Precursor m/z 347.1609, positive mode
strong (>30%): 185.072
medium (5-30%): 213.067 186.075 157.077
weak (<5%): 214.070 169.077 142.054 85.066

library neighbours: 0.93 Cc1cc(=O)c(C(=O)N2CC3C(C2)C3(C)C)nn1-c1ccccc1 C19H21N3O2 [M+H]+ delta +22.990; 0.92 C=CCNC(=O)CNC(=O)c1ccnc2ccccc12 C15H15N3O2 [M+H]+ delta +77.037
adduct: [M+H]+
candidate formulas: C18H28ClFOS (+0.8 ppm), C18H22N2O5 (+2.2 ppm), C12H23N6O4P (+5.2 ppm), C13H20F2N6O3 (-8.3 ppm); 67 CHNOPSFCl formulas within 10 ppm
formula: C18H22N2O5
smiles: COC(=O)c1c(NC(=O)COCC2CCCO2)c2ccccc2n1C
instrument: Bruker timsTOF Pro 2
collision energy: 40 eV
ccs: 181.4
